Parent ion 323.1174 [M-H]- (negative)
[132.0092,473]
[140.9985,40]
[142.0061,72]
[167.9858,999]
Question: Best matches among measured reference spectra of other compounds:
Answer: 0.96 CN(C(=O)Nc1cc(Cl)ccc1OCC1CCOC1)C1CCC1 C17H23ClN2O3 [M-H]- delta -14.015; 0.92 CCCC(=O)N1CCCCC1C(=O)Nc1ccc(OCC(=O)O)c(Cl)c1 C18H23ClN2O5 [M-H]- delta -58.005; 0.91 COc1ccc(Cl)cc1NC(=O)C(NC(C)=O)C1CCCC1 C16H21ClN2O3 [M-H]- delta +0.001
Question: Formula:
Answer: C16H21ClN2O3
Question: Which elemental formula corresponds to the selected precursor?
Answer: C16H20ClN2O3-
Question: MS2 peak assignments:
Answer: 167.9858 C7H3ClNO2-; 142.0061 C6H5ClNO-; 132.0092 C7H2NO2-
Question: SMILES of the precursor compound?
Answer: CC(=O)N(C)CC(=O)Nc1cc(Cl)ccc1OCC1CCC1
Question: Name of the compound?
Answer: N-[5-chloro-2-(cyclobutylmethoxy)phenyl]-2-(N-methylacetamido)acetamide
Question: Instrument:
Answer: Bruker timsTOF Pro 2
Question: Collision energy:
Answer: 60 eV
Question: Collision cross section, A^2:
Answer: 178.3
